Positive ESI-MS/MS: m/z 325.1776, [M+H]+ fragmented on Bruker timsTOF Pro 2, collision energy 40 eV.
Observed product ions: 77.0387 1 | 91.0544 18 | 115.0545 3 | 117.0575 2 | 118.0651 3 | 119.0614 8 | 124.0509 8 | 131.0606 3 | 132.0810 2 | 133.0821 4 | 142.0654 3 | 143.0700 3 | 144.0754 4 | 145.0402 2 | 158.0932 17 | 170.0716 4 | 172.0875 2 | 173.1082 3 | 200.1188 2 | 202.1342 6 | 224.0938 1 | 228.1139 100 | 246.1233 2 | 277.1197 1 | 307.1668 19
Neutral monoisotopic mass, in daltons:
324.1699
Any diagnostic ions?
91.0544 = benzyl/tropylium
What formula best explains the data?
C17H20N6O
Can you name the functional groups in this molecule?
amide, benzene ring, pyrazole
Deduced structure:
Cc1nc(C(=O)Nc2cnn(C)c2)nn1-c1ccccc1C(C)C
